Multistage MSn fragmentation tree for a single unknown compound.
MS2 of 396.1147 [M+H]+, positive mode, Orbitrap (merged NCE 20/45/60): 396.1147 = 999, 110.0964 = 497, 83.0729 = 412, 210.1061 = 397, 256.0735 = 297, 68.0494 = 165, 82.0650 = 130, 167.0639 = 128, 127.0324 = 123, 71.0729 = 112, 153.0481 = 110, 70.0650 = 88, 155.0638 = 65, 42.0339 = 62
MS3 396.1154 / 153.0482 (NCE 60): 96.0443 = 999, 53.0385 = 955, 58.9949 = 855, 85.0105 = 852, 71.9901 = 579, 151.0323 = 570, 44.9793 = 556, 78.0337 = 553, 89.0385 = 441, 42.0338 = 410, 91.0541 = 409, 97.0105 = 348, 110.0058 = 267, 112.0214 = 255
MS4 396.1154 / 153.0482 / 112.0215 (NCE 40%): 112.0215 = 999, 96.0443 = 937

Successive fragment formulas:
C18H23ClN3O3S+, minus C11H14ClNO3 gives C7H9N2S+, minus C2H3N gives C5H6NS+
- Formula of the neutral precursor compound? C18H22ClN3O3S
- Molecular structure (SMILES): c1(Cl)cc(C(=O)OC)ccc1OCCN1CCCC(c2nnc(C)s2)C1
